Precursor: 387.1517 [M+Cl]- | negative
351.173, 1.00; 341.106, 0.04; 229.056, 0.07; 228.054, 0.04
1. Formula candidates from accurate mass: C18H28N2O3S (+0.7 ppm), C18H25F5O (-0.7 ppm), C10H24N8O6 (+1.2 ppm), C19H21FN6 (+3.2 ppm), C17H33ClO3S (-4.5 ppm); 24 CHNOPSFCl formulas within 5 ppm
2. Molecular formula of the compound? C18H28N2O3S
3. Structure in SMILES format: CC1CCN(CCC2CCCN2S(=O)(=O)c2cccc(O)c2)CC1
4. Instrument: Orbitrap ID-X
5. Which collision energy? NCE 20%
